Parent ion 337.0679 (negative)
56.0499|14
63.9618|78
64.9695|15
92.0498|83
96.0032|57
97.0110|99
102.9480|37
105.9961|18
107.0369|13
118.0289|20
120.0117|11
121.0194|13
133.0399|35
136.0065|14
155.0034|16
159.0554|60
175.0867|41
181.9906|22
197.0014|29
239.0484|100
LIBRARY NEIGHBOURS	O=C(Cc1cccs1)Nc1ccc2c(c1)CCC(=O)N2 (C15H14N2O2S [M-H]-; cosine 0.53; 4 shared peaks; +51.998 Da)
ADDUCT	[M-H]-
FORMULA	C15H18N2O3S2
SMILES	c1cc(S(=O)(=O)NC(C)C)ccc1NC(=O)Cc1cccs1
INSTRUMENT	Orbitrap ID-X
COLLISION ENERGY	60% (normalized)
